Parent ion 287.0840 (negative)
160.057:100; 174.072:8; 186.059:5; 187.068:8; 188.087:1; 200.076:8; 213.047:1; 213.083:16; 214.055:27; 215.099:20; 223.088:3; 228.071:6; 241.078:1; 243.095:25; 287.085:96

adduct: [M-H]-
formula: C15H13FN2O3
fragments: 243.095 C14H12FN2O-; 228.071 C13H9FN2O-; 215.099 C13H12FN2-; 214.055 C12H7FN2O-; 213.083 C13H10FN2-; 200.076 C12H9FN2-; 187.068 C11H8FN2-; 160.057 C10H7FN-
smiles: Cc1cc(C(=O)NC2(C(=O)O)CC2)c2ccc(F)cc2n1
instrument: Bruker timsTOF Pro 2
collision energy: 20 eV
ccs: 169.7
